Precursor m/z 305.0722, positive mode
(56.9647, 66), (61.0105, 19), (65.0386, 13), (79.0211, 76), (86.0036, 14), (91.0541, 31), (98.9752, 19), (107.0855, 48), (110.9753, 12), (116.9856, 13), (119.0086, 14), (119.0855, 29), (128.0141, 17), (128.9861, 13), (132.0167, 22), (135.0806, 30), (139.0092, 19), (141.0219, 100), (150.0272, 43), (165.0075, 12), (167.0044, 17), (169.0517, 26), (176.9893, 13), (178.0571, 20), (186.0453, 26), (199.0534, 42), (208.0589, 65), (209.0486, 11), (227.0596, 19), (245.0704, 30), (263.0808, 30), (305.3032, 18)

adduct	[M]+
formula	C15H15NO4S
fragments	167.0044 C7H5NO2S+; 139.0092 C6H5NOS+; 91.0541 C7H7+
class	Toluenes
smiles	COC(=O)c1cccc(NS(=O)(=O)c2ccc(C)cc2)c1
name	MSAB
instrument	Orbitrap ID-X, MSn scans merged into one pseudo-MS2
collision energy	merged NCE 20/30/40/60
